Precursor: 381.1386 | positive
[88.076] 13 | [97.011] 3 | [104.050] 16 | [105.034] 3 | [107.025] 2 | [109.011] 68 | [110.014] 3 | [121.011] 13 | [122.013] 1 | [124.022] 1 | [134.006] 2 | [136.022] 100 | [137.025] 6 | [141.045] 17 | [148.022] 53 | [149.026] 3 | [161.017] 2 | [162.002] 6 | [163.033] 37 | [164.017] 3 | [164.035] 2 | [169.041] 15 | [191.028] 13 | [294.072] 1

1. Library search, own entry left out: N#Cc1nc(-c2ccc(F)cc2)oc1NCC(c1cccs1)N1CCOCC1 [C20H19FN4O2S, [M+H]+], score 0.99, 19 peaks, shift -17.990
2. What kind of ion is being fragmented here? [M+H]+
3. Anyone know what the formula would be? C20H20N4O2S
4. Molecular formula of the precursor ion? C20H21N4O2S+
5. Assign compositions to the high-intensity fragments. 169.041 C10H5N2O+, 163.033 C8H7N2S+, 148.022 C8H6NS+, 141.045 C9H5N2+, 136.022 C7H6NS+, 121.011 C7H5S+, 109.011 C6H5S+, 88.076 C4H10NO+
6. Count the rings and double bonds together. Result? 13
7. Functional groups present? tertiary amine, nitrile, benzene ring, morpholine, thiophene
8. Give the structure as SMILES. N#Cc1nc(-c2ccccc2)oc1NCC(c1cccs1)N1CCOCC1
9. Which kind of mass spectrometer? Bruker timsTOF Pro 2
10. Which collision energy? 40 eV
11. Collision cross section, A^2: 192.3
